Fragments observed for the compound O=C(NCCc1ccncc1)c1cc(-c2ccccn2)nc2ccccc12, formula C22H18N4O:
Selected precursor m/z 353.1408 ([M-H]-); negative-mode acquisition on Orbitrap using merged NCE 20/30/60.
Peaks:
#ProductMz,norm. int.,annotation
41.998,14,CNO-
92.050,28,C6H6N-
204.068,15,C14H8N2-
205.075,100,C14H9N2-
223.086,12,
248.081,2,C15H10N3O-
353.138,32,C22H17N4O-
